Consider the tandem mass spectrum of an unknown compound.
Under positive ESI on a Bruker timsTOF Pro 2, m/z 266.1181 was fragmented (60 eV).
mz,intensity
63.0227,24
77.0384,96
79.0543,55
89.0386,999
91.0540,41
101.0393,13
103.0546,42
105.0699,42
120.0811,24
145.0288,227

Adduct [M+H]+ -> M = 266.1181 - 1.0073 = 265.1108 Da
17 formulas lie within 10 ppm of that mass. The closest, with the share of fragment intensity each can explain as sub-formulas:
C10H15N7S -0.5 ppm, 80%
C17H15NO2 +2.1 ppm, 95%
C14H16FNO3 -2.3 ppm, 95%
C10H12FN7O +7.9 ppm, 85%
Equal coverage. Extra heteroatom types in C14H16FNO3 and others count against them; C17H15NO2 stands (+2.1 ppm, RDBE 11).
Fragment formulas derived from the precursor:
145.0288 C9H5O2+, loss of C8H11N
105.0699 C8H9+, loss of C9H7NO2
103.0546 C8H7+, loss of C9H9NO2
89.0386 C7H5+, loss of C10H11NO2
77.0384 C6H5+, loss of C11H11NO2; phenyl
Here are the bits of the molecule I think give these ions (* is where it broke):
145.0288 *C(=O)c1cc2ccccc2o1
105.0699 *c1cc(C)ccc1C
103.0546 *c1cc(C)ccc1C
Output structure Cc1ccc(C)c(NC(=O)c2cc3ccccc3o2)c1, formula C17H15NO2.
